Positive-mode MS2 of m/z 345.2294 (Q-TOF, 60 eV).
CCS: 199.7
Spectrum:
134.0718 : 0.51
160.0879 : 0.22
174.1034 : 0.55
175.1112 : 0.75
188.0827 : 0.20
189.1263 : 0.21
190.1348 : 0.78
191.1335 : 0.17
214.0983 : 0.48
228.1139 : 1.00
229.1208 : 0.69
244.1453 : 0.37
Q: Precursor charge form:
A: [M+H]+
Q: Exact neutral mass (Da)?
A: 344.2212
Q: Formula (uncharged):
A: C19H28N4O2
Q: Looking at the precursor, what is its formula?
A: C19H29N4O2+
Q: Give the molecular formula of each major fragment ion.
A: 244.1453 C14H18N3O+, 228.1139 C13H14N3O+, 214.0983 C12H12N3O+, 190.1348 C11H16N3+, 188.0827 C10H10N3O+, 174.1034 C10H12N3+, 160.0879 C9H10N3+, 134.0718 C7H8N3+
Q: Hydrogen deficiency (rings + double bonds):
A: 8
Q: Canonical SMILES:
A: CC(C)(C)C(=O)NCCC(=O)Nc1ccc2[nH]c(C(C)(C)C)nc2c1
